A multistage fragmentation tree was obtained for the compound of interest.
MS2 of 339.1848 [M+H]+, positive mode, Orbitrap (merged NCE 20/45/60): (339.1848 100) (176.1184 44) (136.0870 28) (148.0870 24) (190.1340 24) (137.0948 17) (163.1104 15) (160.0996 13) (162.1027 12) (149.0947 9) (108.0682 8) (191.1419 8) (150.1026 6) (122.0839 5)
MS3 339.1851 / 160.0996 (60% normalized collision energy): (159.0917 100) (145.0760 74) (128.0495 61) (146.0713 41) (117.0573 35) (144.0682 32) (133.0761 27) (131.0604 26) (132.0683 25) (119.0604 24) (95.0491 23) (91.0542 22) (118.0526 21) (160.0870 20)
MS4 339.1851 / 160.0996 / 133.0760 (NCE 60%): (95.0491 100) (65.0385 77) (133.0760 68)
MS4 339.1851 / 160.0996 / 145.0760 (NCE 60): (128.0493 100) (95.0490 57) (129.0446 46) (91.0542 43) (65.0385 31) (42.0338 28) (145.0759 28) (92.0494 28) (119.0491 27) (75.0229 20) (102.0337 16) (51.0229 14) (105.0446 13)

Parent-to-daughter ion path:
C16H27N4O2S+, minus C6H15N2O2S gives C10H12N2+, minus C2H3 gives C8H9N2+
C16H27N4O2S+, minus C6H15N2O2S gives C10H12N2+, minus CH3 gives C9H9N2+
{"formula": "C16H26N4O2S", "smiles": "Cc1ncnc(N2CCC(S(=O)(=O)N3CCCCC3)CC2)c1C"}
